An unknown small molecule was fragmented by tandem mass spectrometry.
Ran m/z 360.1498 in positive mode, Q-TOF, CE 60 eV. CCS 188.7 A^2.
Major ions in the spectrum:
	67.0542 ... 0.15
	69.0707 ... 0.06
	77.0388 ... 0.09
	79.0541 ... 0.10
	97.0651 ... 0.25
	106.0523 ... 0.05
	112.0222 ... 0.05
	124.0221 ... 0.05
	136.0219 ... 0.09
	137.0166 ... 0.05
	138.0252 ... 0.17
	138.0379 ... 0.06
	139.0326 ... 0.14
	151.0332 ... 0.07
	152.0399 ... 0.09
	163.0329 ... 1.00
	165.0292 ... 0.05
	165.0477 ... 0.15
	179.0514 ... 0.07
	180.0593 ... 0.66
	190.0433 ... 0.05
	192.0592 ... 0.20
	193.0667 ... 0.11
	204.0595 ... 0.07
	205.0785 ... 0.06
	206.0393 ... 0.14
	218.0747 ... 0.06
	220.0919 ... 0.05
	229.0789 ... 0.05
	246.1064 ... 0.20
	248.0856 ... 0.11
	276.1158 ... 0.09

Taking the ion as [M+H]+, the neutral mass is 360.1498 - 1.0073 = 359.1425 Da.
Got 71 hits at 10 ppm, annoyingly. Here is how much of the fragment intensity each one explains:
C14H22FN5O3S -0.6 ppm, 97%
C15H26N3O3PS -2.0 ppm, 96%
C17H21N5O2S +2.6 ppm, 100%
C15H23FN3O4P +4.2 ppm, 95%
C14H19F2N5O4 +5.6 ppm, 96%
Note: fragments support C17H21N5O2S best. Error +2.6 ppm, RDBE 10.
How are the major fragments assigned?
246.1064 C13H16N3S+, loss of C4H6N2O2
192.0592 C9H10N3S+, loss of C8H12N2O2
180.0593 C8H10N3S+, loss of C9H12N2O2
163.0329 C8H7N2S+, loss of C9H15N3O2
97.0651 C6H9O+, loss of C11H13N5OS
Fragment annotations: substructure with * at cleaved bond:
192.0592 *C(*)Nc1nc(C)nc2scc(C)c12
180.0593 *Nc1nc(C)nc2scc(C)c12
163.0329 *c1nc(C)nc2scc(C)c12
97.0651 *C(*)C1CCOCC1
Formula C17H21N5O2S - structure Cc1noc(C(Nc2nc(C)nc3scc(C)c23)C2CCOCC2)n1.
